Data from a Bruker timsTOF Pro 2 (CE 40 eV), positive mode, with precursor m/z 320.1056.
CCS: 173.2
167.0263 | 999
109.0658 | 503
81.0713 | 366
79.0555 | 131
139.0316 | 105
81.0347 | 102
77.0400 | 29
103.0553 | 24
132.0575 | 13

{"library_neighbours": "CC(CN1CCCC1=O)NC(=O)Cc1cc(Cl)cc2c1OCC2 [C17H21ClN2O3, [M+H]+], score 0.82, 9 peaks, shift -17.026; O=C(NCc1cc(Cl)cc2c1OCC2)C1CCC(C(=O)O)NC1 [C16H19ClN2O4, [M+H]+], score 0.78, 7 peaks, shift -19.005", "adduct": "[M+H]+", "formula": "C17H18ClNO3", "diagnostic_ions": "77.0400 = phenyl", "groups": "amide; benzene ring; furan; aryl chloride", "smiles": "CC(Cc1ccco1)NC(=O)Cc1cc(Cl)cc2c1OCC2", "name": "2-(5-chloro-2,3-dihydro-1-benzofuran-7-yl)-N-[1-(furan-2-yl)propan-2-yl]acetamide"}
